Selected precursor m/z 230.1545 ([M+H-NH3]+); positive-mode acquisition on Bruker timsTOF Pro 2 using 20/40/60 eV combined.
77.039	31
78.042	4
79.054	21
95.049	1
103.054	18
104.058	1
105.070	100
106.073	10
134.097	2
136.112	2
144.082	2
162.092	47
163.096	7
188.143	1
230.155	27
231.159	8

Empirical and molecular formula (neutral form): C15H22N2O
Ion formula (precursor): C15H20NO+
Annotate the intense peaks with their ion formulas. 162.092 C10H12NO+, 105.070 C8H9+, 103.054 C8H7+, 79.054 C6H7+, 77.039 C6H5+
Anything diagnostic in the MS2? 77.039 = phenyl
Any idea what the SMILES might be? CN(CCc1ccccc1)C(=O)CC1(N)CCC1
